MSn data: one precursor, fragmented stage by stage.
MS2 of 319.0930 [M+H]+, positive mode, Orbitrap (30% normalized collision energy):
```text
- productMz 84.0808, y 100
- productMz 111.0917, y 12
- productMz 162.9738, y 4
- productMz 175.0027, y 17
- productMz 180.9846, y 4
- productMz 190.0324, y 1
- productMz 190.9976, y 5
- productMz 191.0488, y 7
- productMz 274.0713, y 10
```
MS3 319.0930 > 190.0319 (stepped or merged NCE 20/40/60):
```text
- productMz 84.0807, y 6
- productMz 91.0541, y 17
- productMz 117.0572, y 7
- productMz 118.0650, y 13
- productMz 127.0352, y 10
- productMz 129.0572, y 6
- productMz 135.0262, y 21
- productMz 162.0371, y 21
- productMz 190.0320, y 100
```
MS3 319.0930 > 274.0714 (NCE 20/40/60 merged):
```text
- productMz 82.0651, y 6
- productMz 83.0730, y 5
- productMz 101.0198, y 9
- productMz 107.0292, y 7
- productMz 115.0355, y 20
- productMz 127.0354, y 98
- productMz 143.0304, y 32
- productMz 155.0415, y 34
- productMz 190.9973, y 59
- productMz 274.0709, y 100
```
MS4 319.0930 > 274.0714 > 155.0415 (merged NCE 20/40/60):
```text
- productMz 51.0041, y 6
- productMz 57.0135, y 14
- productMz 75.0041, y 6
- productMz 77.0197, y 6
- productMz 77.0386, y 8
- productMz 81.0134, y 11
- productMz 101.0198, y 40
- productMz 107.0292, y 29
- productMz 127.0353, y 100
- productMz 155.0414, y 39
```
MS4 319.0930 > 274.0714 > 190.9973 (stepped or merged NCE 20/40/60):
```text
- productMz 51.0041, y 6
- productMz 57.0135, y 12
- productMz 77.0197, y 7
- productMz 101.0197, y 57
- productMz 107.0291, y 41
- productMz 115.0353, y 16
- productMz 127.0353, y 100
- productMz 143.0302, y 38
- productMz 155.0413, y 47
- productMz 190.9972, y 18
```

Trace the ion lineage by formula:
C13H17F2N2O3S+ -(CH3NO)-> C12H14F2NO2S+ -(C5H9N)-> C7H5F2O2S+
- Neutral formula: C13H16F2N2O3S
- Assigned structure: Cc1cc(F)c(S(=O)(=O)NC2CCCCNC2=O)cc1F
- Annotated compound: 2,5-difluoro-4-methyl-N-(2-oxoazepan-3-yl)benzene-1-sulfonamide
